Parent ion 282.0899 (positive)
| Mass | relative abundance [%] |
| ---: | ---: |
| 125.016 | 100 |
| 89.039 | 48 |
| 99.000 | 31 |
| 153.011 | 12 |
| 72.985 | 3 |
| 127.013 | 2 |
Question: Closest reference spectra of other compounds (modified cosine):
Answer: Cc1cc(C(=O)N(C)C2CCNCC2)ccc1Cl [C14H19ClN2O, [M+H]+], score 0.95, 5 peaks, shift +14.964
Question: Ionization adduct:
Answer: [M+H]+
Question: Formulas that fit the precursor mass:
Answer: C7H16ClN7OS (+0.2 ppm), C13H8FN7 (+0.4 ppm), C14H16ClNO3 (+2.7 ppm), C12H12FN3O4 (+5.1 ppm), C8H14F2N5O2P (-9.6 ppm); 35 CHNOPSFCl formulas within 10 ppm
Question: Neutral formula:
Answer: C14H16ClNO3
Question: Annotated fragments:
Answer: 153.011 C8H6ClO+; 125.016 C7H6Cl+; 89.039 C7H5+
Question: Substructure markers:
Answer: 125.016 = chlorobenzyl
Question: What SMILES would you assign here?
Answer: Cc1cccc(C(=O)N(CC(=O)O)CC2CC2)c1Cl
Question: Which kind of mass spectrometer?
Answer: Bruker timsTOF Pro 2
Question: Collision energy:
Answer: 60 eV
Question: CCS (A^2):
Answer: 159.8
